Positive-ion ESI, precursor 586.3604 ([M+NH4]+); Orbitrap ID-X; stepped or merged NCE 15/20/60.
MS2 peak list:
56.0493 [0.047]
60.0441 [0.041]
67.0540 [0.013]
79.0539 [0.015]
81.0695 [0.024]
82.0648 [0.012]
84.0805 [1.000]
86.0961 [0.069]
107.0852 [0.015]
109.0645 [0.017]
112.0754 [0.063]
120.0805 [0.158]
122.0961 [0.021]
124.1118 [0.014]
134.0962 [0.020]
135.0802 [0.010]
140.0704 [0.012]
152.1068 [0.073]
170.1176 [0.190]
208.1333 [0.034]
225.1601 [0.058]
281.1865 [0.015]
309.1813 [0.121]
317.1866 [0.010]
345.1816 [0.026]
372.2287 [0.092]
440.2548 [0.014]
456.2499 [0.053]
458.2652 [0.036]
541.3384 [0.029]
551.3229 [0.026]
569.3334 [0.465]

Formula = C31H44N4O6
Fragments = 569.3334 C31H45N4O6+, 458.2652 C25H36N3O5+, 456.2499 C25H34N3O5+, 120.0805 C8H10N+, 86.0961 C5H12N+, 84.0805 C5H10N+
Neutral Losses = H3N (ammonia from the adduct) to 569.3334
Smiles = c1cccc(CC2NC(=O)C(CCCCCC(=O)C3CO3)NC(=O)C3CCCCN3C(=O)C(CC(C)C)NC2=O)c1
